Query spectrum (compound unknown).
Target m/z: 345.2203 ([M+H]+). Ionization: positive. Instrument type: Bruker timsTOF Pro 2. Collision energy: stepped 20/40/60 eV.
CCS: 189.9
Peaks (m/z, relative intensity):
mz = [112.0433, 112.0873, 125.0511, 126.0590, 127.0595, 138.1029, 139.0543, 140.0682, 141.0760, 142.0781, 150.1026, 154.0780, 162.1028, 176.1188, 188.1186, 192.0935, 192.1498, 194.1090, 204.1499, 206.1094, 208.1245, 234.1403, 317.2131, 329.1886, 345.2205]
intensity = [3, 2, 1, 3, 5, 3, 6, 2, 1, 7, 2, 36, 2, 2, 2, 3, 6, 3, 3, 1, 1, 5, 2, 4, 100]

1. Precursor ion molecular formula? C18H26FN6+
2. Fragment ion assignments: 329.1886 C17H22FN6+, 234.1403 C13H17FN3+, 192.1498 C11H18N3+, 154.0780 C7H9FN3+, 142.0781 C6H9FN3+
3. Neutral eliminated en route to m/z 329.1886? CH4
4. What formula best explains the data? C18H25FN6
5. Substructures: aniline nitrogen, pyrrolidine, pyrimidine, aryl fluoride
6. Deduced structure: CCc1ncnc(N2CC(c3nc(C(C)C)n[nH]3)C(C3CC3)C2)c1F
